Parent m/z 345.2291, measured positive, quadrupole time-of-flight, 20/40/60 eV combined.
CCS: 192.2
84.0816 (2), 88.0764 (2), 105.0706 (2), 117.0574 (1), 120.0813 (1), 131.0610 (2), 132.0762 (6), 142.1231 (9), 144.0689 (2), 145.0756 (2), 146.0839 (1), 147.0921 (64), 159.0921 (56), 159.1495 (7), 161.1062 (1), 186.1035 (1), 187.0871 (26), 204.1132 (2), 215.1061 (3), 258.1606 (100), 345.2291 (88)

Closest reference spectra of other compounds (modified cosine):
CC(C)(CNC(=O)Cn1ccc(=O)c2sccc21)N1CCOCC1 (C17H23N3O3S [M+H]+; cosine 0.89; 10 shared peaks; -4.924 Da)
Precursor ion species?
[M+H]+
What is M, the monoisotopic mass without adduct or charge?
344.2212
Predicted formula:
C19H28N4O2
Mass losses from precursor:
C4H9NO (morpholine) to 258.1606
Substructure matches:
amide; tertiary amine; benzene ring; morpholine; imidazole
Inferred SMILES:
Cc1cc2ncn(CC(=O)NCC(C)(C)N3CCOCC3)c2cc1C
